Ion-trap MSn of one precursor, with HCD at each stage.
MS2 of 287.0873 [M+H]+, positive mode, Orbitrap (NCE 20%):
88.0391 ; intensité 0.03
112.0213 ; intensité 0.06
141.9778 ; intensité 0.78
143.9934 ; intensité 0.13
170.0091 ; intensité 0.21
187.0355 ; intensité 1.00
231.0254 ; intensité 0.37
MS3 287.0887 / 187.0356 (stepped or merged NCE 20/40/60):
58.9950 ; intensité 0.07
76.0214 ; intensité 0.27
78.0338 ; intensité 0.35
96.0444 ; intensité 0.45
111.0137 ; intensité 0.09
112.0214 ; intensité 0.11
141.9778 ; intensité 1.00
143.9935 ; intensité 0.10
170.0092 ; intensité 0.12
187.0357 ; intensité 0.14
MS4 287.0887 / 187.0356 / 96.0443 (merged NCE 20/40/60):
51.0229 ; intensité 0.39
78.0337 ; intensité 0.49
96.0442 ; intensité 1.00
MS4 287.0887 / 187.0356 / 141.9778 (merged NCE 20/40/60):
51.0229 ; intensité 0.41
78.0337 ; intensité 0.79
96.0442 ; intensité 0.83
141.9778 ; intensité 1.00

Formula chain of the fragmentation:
C12H19N2O2S2+, minus C5H8O2 gives C7H11N2S2+, minus C2H7N gives C5H4NS2+
{"formula": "C12H18N2O2S2", "smiles": "CC(C)(C)OC(=O)NCCSSc1ccccn1"}
